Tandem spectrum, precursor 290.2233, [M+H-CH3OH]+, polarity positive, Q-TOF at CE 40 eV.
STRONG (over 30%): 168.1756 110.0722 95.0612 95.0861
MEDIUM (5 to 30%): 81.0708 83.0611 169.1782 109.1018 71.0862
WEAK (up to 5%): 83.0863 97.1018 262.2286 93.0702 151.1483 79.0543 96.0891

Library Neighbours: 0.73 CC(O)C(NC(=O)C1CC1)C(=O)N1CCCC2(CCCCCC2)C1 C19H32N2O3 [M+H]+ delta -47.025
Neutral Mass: 321.2416
Formula: C18H31N3O2
Smiles: CCC(C)(C)C1CCC(NC(=O)C(OC)c2cnn(C)c2)CC1
Name: 2-methoxy-2-(1-methyl-1H-pyrazol-4-yl)-N-[4-(2-methylbutan-2-yl)cyclohexyl]acetamide
